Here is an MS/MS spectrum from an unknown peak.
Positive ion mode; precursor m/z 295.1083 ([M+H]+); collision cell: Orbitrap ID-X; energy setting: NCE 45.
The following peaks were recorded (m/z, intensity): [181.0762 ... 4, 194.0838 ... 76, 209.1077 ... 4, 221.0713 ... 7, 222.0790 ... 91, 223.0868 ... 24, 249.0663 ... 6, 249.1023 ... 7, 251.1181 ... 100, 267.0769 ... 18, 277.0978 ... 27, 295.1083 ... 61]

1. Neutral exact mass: 294.1004
2. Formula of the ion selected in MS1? C17H15N2O3+
3. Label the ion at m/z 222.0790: C14H10N2O+
4. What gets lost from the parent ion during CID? H2O (water) to 277.0978; C2H4 (ethylene) to 267.0769; CO2 (carbon dioxide) to 251.1181; CH2O2 (formic acid (or H2O + CO)) to 249.1023
5. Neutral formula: C17H14N2O3
6. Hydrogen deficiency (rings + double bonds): 12
7. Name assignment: Rosoxacin
8. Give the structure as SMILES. CCn1cc(C(=O)O)c(=O)c2ccc(-c3ccncc3)cc21
